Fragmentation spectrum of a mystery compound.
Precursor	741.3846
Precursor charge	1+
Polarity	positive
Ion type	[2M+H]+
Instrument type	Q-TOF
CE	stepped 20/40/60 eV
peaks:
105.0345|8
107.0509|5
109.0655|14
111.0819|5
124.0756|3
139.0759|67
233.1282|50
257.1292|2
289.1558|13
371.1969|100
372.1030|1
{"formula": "C21H26N2O4", "smiles": "C(=O)(NC(COC)c1ccc(C)o1)C1CCN(C(=O)c2ccccc2)CC1"}
